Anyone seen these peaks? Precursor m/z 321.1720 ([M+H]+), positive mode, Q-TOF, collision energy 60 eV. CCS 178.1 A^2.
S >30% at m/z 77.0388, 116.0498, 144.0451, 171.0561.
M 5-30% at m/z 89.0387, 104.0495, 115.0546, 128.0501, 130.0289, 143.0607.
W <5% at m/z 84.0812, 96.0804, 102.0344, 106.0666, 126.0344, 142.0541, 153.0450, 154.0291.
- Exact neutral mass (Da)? 320.1637
- Formula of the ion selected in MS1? C19H21N4O+
- Which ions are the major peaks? 171.0561 C10H7N2O+; 144.0451 C9H6NO+; 116.0498 C8H6N+
- Formula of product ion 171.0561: C10H7N2O+
- Anyone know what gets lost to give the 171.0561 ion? C9H14N2
- Diagnostic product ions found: 84.0812 = tetrahydropyridinium (piperidine type), 77.0388 = phenyl
- Give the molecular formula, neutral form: C19H20N4O
- Rings/DBs: 12
- Groups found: amide, benzene ring, piperidine, pyrazole
- Predicted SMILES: O=C(c1c[nH]nc1-c1ccccc1)N1CCC(n2cccc2)CC1
